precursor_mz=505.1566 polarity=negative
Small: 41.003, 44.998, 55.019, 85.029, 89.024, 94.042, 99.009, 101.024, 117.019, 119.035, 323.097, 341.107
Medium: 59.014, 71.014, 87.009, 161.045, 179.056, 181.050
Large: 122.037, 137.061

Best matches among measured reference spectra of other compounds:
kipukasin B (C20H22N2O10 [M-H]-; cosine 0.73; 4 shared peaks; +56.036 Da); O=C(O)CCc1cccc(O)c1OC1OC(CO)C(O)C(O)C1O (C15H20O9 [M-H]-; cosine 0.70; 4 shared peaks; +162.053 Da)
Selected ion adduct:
[M-H]-
State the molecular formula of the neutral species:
C21H30O14
Which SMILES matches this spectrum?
COc1cc(O)cc(C)c1C(=O)OC1C(CO)OC(OC2C(O)C(O)C(O)C(O)C2O)C(O)C1O
Which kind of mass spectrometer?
Orbitrap ID-X, MSn scans merged into one pseudo-MS2
Collision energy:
NCE 20/30/40/60 merged
